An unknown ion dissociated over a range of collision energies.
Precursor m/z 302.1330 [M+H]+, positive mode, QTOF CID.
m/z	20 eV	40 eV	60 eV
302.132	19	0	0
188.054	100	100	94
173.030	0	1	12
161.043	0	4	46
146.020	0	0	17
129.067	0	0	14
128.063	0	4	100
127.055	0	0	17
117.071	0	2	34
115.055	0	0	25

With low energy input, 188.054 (C11H10NS+) is the prominent product ion; with high energy input, 128.063 (C10H8+) is.
fragments: 188.054 C11H10NS+; 173.030 C10H7NS+; 128.063 C10H8+; 127.055 C10H7+; 117.071 C9H9+; 115.055 C9H7+
formula: C16H19N3OS
smiles: Cc1ncsc1-c1ccc(CN2CCC(C(N)=O)C2)cc1
